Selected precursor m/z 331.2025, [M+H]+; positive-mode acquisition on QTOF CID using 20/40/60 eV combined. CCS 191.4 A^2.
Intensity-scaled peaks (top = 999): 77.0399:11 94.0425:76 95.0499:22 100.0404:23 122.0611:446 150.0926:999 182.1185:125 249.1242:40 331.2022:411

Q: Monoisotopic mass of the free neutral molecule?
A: 330.1943
Q: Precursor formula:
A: C19H27N2O3+
Q: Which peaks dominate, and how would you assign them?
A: 249.1242 C13H17N2O3+, 182.1185 C10H16NO2+, 150.0926 C9H12NO+, 122.0611 C7H8NO+, 94.0425 C6H6O+
Q: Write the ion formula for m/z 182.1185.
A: C10H16NO2+
Q: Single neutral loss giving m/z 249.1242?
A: C6H10
Q: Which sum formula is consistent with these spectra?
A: C19H26N2O3
Q: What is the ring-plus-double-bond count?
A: 8
Q: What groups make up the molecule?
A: amide; lactam; benzene ring
Q: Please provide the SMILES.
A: CCOc1ccc(N2CC(C(=O)NC3CCCCC3)CC2=O)cc1
